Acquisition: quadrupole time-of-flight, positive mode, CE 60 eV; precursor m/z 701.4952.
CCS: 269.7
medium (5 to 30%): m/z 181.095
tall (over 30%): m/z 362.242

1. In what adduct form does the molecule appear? [2M+Na]+
2. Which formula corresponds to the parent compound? C18H33N3O3
3. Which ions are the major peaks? 362.242 C18H33N3NaO3+, 181.095 C7H14N2NaO2+
4. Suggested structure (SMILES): CCC1(CC)CCC(NC(=O)N2CCN(C(=O)COC)CC2)CC1
5. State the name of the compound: N-(4,4-diethylcyclohexyl)-4-(2-methoxyacetyl)piperazine-1-carboxamide
